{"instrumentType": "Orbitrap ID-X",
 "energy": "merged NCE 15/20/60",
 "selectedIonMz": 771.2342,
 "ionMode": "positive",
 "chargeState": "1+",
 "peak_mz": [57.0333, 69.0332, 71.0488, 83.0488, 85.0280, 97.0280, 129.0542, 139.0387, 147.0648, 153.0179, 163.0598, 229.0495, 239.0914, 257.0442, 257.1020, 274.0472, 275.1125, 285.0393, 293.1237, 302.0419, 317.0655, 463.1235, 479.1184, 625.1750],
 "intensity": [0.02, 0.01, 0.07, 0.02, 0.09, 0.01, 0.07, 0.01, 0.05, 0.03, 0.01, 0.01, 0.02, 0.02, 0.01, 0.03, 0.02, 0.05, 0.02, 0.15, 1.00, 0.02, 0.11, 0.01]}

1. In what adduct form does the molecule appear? [M+H]+
2. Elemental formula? C34H42O20
3. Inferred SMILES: COc1cc(-c2oc3cc(O)cc(O)c3c(=O)c2OC2OC(COC3OC(C)C(O)C(O)C3O)C(O)C(O)C2OC2OC(C)C(O)C(O)C2O)ccc1O
4. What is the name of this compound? Typhaneoside
